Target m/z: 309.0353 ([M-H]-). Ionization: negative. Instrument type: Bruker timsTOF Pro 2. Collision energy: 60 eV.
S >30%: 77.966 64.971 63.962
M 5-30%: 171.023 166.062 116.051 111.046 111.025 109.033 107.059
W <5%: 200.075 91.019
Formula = C13H11FN2O4S
Smiles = O=C(O)c1ccc(F)c(S(=O)(=O)NCc2ccccn2)c1
